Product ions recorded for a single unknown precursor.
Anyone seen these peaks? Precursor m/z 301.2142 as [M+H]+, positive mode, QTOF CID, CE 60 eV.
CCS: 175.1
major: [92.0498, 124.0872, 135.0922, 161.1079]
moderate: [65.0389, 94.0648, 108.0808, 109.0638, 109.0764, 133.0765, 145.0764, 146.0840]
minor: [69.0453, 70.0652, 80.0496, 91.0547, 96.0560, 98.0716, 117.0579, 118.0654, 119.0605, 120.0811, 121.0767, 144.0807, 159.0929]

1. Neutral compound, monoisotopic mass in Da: 300.2062
2. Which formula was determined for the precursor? C16H25N6+
3. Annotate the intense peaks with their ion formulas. 161.1079 C10H13N2+; 135.0922 C8H11N2+; 92.0498 C6H6N+
4. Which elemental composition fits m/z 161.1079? C10H13N2+
5. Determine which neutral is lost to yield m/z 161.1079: C6H12N4
6. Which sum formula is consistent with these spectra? C16H24N6
7. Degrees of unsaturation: 8
8. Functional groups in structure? tertiary amine; pyridine; piperazine
9. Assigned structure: CCc1n[nH]c(C(C)N2CCN(c3cc(C)ccn3)CC2)n1
